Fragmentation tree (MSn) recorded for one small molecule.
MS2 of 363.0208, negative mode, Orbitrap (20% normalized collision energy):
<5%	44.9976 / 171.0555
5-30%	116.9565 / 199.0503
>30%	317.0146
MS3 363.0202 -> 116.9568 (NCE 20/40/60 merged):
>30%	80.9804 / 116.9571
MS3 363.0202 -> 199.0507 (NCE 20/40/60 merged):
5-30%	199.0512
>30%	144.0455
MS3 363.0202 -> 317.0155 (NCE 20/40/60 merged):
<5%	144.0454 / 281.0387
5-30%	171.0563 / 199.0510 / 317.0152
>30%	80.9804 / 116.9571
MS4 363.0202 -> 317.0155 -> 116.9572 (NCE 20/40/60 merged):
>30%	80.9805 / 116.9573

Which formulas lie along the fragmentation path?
C16H12ClN2O4S- -(C12H10N2O4)-> C4H2ClS-
C16H12ClN2O4S- -(C5H5ClO2S)-> C11H7N2O2-
C16H12ClN2O4S- -(CH2O2)-> C15H10ClN2O2S- -(C11H8N2O2)-> C4H2ClS-
adduct	[M+HCOO]-
formula	C15H11ClN2O2S
smiles	O=C(NCc1cncc(-c2ccoc2)c1)c1ccc(Cl)s1
